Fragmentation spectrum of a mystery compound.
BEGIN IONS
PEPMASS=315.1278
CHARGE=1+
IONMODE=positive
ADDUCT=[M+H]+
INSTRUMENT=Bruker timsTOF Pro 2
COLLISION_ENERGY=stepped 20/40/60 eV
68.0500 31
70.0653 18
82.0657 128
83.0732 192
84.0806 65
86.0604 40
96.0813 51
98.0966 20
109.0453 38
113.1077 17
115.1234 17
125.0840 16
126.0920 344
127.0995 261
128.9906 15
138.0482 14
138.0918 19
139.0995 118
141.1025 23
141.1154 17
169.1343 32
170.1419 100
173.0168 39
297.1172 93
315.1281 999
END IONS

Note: [M+H]+ assumed; M = 315.1278 - 1.0073 = 314.1205 Da.
formula_candidates=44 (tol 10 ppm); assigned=C15H20ClFN2O2; error=+2.5 ppm; rdbe=6
Sub-formulas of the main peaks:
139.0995 C8H13NO+, loss of C7H8ClFNO
127.0995 C7H13NO+, loss of C8H8ClFNO
126.0920 C7H12NO+, loss of C8H9ClFNO
83.0732 C5H9N+, loss of C10H12ClFNO2
82.0657 C5H8N+, loss of C10H13ClFNO2
Fragment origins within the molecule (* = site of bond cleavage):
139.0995 *CC1CCN(C(=O)C(*)C)C1
127.0995 *C1CCN(C(=O)C(*)C)C1
126.0920 *C1CCN(C(=O)C(*)C)C1
83.0732 *CC1CCN(*)C1
Conclusion: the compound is CNCC1CCN(C(=O)C(C)Oc2ccc(F)cc2Cl)C1, formula C15H20ClFN2O2.
